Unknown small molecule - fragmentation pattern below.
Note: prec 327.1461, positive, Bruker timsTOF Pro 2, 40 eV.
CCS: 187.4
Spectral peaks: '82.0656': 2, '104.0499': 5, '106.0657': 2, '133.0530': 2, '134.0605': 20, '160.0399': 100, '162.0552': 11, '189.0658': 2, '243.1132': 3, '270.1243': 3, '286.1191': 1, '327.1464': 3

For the [M+H]+ case the neutral comes to 327.1461 - 1.0073 = 326.1388 Da.
10 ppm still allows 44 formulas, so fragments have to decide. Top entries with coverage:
C17H18N4O3 +2.9 ppm, 99%
C12H19ClN8O +5.5 ppm, 100%
C11H19N8O2P +6.0 ppm, 100%
Tied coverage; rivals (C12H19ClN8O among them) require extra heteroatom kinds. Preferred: C17H18N4O3, +2.9 ppm, RDBE 11.
Key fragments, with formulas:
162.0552 C9H8NO2+, loss of C8H11N3O
160.0399 C9H6NO2+, loss of C8H13N3O
134.0605 C8H8NO+, loss of C9H11N3O2
104.0499 C7H6N+, loss of C10H13N3O3
Fragmentation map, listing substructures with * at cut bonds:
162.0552 *C(=O)c1cc2nc(C)ccc2o1
160.0399 *C(=O)c1cc2nc(C)ccc2o1
134.0605 *c1cc2nc(C)ccc2o1
Structure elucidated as Cc1ccc2oc(C(=O)N3CCC(c4nc(C)no4)CC3)cc2n1; its formula is C17H18N4O3.
